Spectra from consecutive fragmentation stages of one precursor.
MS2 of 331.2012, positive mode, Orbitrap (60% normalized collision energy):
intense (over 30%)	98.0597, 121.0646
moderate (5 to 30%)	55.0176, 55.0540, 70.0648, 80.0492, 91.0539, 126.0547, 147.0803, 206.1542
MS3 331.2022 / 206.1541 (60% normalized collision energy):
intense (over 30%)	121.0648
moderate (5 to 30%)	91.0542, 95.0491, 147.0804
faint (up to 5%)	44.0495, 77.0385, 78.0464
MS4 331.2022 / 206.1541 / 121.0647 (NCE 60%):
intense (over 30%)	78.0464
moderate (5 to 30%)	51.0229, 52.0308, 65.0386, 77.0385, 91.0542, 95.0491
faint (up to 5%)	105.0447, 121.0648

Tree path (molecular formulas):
C19H27N2O3+, minus C6H7NO2 gives C13H20NO+, minus C5H11N gives C8H9O+
Adduct: [M+H]+. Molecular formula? C19H26N2O3. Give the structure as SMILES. C1(C(=O)N2CCCC(Cc3ccc(OC)cc3)C2)CCNC(=O)C1.
